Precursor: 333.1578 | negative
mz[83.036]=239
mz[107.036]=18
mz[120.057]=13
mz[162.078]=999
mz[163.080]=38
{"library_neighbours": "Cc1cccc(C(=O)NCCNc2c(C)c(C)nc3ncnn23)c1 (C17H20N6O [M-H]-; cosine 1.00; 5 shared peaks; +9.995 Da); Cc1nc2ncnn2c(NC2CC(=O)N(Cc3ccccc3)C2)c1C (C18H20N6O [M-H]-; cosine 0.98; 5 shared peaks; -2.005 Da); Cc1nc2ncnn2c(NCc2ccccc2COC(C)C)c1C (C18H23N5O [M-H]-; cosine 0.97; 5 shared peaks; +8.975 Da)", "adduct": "[M-H]-", "neutral_mass": "334.1654", "formula": "C17H18N8", "fragments": "162.078 C7H8N5-", "name": "5,6-dimethyl-N-({2-[(1H-1,2,4-triazol-1-yl)methyl]phenyl}methyl)-[1,2,4]triazolo[1,5-a]pyrimidin-7-amine", "smiles": "Cc1nc2ncnn2c(NCc2ccccc2Cn2cncn2)c1C", "instrument": "Bruker timsTOF Pro 2", "collision_energy": "40 eV", "ccs": "181.9"}
